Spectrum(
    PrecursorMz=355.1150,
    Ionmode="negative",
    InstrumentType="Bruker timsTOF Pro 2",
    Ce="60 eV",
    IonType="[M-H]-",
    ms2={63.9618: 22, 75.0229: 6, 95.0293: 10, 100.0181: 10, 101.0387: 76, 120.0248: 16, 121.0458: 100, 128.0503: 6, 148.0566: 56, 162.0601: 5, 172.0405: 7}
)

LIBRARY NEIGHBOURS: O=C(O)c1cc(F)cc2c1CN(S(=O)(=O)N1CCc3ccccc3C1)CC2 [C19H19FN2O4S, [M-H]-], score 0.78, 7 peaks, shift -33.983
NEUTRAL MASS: 356.1206
CANDIDATE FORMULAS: C13H20ClF3N4O2 (-1.2 ppm), C14H24ClF2N2O2P (-2.6 ppm), C16H21FN2O4S (+4.7 ppm), C19H17F5O (+6.5 ppm); 97 CHNOPSFCl formulas within 10 ppm
FORMULA: C16H21FN2O4S
SMILES: CC1CCCN(S(=O)(=O)N2CCc3c(F)ccc(C(=O)O)c3C2)C1
